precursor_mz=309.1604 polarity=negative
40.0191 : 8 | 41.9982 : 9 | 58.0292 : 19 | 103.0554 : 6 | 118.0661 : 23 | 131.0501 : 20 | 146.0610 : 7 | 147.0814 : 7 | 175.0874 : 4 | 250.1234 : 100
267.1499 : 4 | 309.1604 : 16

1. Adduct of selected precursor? [M-H]-
2. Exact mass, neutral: 310.1681
3. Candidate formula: C19H22N2O2
4. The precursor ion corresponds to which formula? C19H21N2O2-
5. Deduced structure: CC(=O)NC(Cc1ccccc1)C(=O)NC(C)c1ccccc1
6. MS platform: Orbitrap ID-X, MSn scans merged into one pseudo-MS2
7. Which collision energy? merged NCE 20/30/40/60
